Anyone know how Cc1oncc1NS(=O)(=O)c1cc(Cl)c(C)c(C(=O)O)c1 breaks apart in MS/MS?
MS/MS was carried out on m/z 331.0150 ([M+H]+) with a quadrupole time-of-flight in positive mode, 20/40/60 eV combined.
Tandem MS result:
```text
77.0387 <100> = C6H5+
169.0063 <83>
113.0154 <33> = C6H6Cl+
216.9730 <30> = C8H6ClO3S+
232.9682 <19> = C8H6ClO4S+
198.9620 <18> = C8H4ClO2S+
108.0038 <12>
```
Ion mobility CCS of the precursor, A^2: 172.9
